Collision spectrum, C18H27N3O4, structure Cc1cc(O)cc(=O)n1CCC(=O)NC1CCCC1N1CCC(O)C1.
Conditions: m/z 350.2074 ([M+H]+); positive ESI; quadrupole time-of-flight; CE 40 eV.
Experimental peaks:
{"peak_list": [[72.0454, 133], [84.0817, 270], [126.0552, 85], [138.0921, 1000], [154.1233, 44], [180.0662, 38], [225.1606, 184]]}
CCS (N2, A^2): 178.7
